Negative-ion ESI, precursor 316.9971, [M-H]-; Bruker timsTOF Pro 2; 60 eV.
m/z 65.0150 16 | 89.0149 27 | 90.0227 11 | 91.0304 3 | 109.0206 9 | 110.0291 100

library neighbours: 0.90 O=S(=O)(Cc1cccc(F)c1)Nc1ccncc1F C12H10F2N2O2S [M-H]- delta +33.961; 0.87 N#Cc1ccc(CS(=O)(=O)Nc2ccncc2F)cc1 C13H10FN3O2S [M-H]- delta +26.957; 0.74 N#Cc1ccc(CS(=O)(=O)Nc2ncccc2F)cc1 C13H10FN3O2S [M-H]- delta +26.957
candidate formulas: C12H9ClF2N2O2S (+0.8 ppm), C15H2F4N2O2 (-2.7 ppm), C6H10F4O8S (+3.5 ppm), C11H4FN6O3P (-7.2 ppm), C13H8ClN4O2P (-9.3 ppm); 93 CHNOPSFCl formulas within 10 ppm
formula: C12H9ClF2N2O2S
fragments: 109.0206 C5H2FN2-, 90.0227 C5H2N2-, 89.0149 C5HN2-
groups: sulfonamide; benzene ring; pyridine; aryl fluoride; aryl chloride
smiles: O=S(=O)(Cc1ccc(F)c(Cl)c1)Nc1ccncc1F
